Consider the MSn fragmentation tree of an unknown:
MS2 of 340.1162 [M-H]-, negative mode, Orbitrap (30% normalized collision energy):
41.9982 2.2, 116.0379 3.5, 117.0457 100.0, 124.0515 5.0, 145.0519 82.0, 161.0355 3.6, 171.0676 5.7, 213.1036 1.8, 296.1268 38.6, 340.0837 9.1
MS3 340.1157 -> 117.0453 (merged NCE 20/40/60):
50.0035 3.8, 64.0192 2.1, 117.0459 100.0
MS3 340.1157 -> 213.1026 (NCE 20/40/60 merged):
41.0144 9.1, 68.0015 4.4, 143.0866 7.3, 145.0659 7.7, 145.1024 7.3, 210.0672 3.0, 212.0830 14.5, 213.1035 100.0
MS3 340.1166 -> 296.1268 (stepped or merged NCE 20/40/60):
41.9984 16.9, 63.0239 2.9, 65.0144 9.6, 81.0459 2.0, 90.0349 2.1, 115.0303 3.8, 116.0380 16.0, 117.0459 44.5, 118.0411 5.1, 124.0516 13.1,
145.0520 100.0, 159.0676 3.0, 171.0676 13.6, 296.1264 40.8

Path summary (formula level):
C15H14N7O3- -(CO2)-> C14H14N7O-
Formula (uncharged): C15H15N7O3
Write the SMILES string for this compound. Cn1cc(C(=O)NCCn2cc(-c3ccc(C(=O)O)cn3)nn2)cn1
